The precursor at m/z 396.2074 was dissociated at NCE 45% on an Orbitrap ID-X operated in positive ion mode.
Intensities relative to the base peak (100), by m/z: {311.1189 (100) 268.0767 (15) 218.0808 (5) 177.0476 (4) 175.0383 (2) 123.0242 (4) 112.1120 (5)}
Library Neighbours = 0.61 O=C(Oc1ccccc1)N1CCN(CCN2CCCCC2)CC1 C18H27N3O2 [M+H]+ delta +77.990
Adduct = [M+H]+
Neutral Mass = 395.2009
Formula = C23H26FN3O2
Fragments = 311.1189 C18H16FN2O2+; 268.0767 C16H11FNO2+; 112.1120 C7H14N+
Neutral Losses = C5H11N (piperidine) to 311.1189
Groups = amide; tertiary amine; benzene ring; piperidine; aryl fluoride
Smiles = O=C(NCCN1CCCCC1)c1ccc2c(c1)N(C(=O)c1ccc(F)cc1)CC2
